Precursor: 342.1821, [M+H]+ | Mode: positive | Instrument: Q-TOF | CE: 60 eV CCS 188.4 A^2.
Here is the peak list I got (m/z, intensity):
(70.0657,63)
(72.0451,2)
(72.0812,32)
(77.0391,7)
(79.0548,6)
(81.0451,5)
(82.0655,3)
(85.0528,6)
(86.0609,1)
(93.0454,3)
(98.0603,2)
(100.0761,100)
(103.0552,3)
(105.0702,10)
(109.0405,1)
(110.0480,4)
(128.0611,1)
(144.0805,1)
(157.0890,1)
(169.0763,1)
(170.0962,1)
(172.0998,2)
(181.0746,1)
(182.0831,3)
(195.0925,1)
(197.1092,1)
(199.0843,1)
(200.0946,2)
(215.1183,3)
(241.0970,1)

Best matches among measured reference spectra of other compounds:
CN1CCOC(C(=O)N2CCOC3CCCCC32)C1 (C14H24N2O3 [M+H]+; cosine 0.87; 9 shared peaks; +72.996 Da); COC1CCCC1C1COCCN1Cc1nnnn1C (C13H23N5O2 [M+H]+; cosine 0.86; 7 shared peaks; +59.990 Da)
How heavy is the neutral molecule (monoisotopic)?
341.1739
Which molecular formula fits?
C19H23N3O3
Which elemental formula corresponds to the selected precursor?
C19H24N3O3+
Exercise: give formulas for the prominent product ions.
105.0702 C8H9+; 100.0761 C5H10NO+; 85.0528 C4H7NO+; 81.0451 C4H5N2+; 79.0548 C6H7+; 77.0391 C6H5+; 72.0812 C4H10N+; 70.0657 C4H8N+
Which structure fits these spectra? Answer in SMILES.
Cc1cccc(Oc2ncccc2NC(=O)C2CN(C)CCO2)c1C
